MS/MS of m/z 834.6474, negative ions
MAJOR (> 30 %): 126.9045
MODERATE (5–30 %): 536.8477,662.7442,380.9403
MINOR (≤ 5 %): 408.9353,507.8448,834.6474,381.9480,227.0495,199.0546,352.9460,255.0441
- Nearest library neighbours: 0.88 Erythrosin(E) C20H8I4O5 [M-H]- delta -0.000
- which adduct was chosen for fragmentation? [M-H]-
- Write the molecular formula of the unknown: C20H8I4O5
- Write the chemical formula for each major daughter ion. 662.7442 C19H6I3O3-, 536.8477 C19H7I2O3-, 126.9045 I-
- Do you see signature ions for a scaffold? 126.9045 = iodide
- Which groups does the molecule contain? lactone; phenol; benzene ring
- Any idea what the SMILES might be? c1(I)cc2c(c(I)c1O)Oc1c(cc(I)c(O)c1I)C21OC(=O)c2ccccc21
- Compound: Erythrosin B
- Instrument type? Orbitrap ID-X
- Which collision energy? merged NCE 20/30/60
